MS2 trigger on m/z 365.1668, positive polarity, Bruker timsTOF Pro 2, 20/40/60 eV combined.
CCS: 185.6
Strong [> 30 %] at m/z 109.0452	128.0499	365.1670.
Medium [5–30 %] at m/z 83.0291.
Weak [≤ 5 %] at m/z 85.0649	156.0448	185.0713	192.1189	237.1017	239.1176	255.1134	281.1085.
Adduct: [M+H]+
Formula: C22H21FN2O2
Smiles: C(c1cccc(F)c1)N(CC1CCCO1)C(=O)c1ccc2ccccc2n1
